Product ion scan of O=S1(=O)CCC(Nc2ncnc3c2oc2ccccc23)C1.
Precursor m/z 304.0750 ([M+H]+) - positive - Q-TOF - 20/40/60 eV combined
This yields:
mz	Rel. Int.
130.066	31
132.046	48
158.061	39
159.057	51
169.041	27
170.048	21
185.072	193
186.068	178
212.082	433
304.076	999
CCS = 169.6
